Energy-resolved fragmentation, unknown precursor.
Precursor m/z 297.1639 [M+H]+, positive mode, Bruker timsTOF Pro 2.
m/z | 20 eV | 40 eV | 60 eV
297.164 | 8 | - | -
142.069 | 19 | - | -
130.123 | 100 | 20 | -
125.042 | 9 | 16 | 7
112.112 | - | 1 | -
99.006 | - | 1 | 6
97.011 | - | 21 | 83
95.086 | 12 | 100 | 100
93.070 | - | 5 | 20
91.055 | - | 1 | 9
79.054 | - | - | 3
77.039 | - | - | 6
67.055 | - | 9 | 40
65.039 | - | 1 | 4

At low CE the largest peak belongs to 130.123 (C7H16NO+); by high CE, 95.086 (C7H11+) is largest.
fragments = 142.069 C7H12NS+; 130.123 C7H16NO+; 125.042 C7H9S+; 97.011 C5H5S+; 95.086 C7H11+; 93.070 C7H9+; 67.055 C5H7+
formula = C15H24N2O2S
smiles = CC(Cc1ccsc1)NC(=O)NC1CCCCC1CO
